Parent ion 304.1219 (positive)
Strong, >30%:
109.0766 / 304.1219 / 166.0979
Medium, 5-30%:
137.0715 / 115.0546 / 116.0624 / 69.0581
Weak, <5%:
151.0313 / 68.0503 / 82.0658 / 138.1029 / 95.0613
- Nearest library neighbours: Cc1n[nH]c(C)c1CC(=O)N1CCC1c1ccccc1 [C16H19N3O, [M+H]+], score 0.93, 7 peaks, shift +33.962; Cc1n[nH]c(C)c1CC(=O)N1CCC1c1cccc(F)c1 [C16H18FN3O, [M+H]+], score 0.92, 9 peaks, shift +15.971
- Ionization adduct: [M+H]+
- Neutral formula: C16H18ClN3O
- Which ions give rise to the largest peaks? 166.0979 C8H12N3O+, 151.0313 C9H8Cl+, 137.0715 C7H9N2O+, 116.0624 C9H8+, 115.0546 C9H7+, 109.0766 C6H9N2+, 69.0581 C4H7N+, 68.0503 C4H6N+
- Deduced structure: Cc1n[nH]c(C)c1CC(=O)N1CCC1c1ccc(Cl)cc1
- MS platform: Bruker timsTOF Pro 2
- CE: 20/40/60 eV combined
- Collision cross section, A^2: 176.6
